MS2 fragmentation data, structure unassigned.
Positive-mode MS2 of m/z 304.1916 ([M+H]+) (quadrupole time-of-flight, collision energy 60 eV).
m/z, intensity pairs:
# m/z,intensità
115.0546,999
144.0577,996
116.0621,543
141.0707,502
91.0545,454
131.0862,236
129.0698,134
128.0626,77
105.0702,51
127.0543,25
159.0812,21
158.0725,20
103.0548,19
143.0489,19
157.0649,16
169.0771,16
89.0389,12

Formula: C18H25NO3
Smiles: Cc1cccc(C2CC2C(=O)NCC(O)COCC2CC2)c1
